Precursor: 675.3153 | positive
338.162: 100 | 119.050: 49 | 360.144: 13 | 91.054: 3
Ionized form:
[2M+H]+
Suggest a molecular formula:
C18H19N5O2
Product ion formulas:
338.162 C18H20N5O2+; 119.050 C8H7O+; 91.054 C7H7+
Connectivity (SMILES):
Cc1ccc(C(=O)N2CCCC(c3nc(-c4ncc[nH]4)no3)C2)cc1
MS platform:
Bruker timsTOF Pro 2
Which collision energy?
20/40/60 eV combined
CCS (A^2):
251.9
